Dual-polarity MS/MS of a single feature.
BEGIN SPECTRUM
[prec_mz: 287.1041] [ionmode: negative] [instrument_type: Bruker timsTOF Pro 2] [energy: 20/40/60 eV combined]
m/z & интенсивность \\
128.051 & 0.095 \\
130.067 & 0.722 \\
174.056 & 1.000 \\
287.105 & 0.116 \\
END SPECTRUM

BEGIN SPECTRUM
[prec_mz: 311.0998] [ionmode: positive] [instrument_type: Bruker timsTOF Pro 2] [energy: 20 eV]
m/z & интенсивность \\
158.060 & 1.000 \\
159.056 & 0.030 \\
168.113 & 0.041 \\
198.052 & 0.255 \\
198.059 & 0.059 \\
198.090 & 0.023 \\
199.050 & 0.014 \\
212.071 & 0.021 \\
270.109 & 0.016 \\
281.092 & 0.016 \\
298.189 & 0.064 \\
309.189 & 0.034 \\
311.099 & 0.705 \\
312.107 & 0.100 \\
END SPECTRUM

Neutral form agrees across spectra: 288.1114 from 287.1041 as [M-H]-; 288.1106 from 311.0998 as [M+Na]+.
Formula	C15H16N2O4
Fragments	from the [M+Na]+ precursor, 159.056 C9H7N2O+; 158.060 C10H8NO+
Smiles	C1COCC(C(=O)O)N1C(=O)c1cn(C)c2ccccc12
Name	4-(1-methyl-1H-indole-3-carbonyl)morpholine-3-carboxylic acid
